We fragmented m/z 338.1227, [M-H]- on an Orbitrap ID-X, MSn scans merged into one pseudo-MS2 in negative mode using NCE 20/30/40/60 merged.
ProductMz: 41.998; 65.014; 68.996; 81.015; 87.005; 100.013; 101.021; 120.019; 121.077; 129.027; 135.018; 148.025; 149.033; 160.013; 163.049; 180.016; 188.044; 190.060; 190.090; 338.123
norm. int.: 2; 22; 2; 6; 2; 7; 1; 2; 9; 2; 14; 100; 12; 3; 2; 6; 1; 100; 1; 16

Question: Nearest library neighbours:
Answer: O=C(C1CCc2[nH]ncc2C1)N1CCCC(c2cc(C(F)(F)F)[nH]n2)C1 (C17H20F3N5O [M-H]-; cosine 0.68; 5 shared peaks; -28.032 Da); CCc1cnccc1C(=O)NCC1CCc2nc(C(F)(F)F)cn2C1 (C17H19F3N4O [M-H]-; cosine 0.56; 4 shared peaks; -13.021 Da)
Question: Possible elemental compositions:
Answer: C12H23ClFN5OS (+1.1 ppm), C11H23FN5O2PS (+1.7 ppm), C20H21NO2S (+2.0 ppm), C15H16F3N5O (-2.1 ppm); 24 CHNOPSFCl formulas within 5 ppm
Question: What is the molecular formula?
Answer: C15H16F3N5O
Question: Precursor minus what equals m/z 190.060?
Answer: C8H8N2O
Question: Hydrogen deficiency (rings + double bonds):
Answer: 9
Question: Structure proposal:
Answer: Cc1cc(NC(=O)N2CCn3nc(C(F)(F)F)cc3C2)cc(C)n1
